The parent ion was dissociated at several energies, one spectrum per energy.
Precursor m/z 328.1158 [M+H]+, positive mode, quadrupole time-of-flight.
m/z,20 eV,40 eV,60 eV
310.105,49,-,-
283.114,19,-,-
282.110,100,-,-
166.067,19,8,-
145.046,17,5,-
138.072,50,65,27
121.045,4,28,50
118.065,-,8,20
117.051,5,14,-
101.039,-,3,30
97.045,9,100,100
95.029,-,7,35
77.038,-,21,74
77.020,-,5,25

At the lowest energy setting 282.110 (C15H15F3NO+) is the base peak; at the highest, 97.045 (C6H6F+) is.
Q: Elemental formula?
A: C16H16F3NO3
Q: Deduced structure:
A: O=C(NCC(C(=O)O)c1ccc(F)cc1)C1CC2(C1)CC2(F)F
